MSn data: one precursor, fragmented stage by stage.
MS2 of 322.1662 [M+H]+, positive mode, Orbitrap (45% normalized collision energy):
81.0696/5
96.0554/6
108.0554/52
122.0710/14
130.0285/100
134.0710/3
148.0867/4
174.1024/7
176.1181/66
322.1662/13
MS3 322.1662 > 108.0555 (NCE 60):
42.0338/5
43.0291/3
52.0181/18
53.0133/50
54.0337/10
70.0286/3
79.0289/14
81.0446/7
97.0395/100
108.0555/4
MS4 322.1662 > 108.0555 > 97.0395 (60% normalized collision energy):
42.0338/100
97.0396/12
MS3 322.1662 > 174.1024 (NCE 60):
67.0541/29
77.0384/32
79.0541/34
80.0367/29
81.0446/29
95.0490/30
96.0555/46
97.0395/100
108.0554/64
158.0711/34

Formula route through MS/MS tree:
C18H20N5O+ -(C13H14N2O)-> C5H6N3+
C18H20N5O+ -(C8H8N2O)-> C10H12N3+
{"formula": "C18H19N5O", "smiles": "N#Cc1ccc(C(=O)NCC2CCN(c3ncccn3)CC2)cc1"}
